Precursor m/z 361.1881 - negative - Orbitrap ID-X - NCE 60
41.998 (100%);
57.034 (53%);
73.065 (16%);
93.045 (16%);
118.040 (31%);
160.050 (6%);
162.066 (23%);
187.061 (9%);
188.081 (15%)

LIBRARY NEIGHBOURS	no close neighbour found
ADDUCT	[M-H]-
FORMULA	C18H26N4O4
DIAGNOSTIC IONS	41.998 = cyanate
SMILES	CC(C)C(=O)Nc1ncccc1C(=O)NC1CN(C(=O)OC(C)(C)C)C1
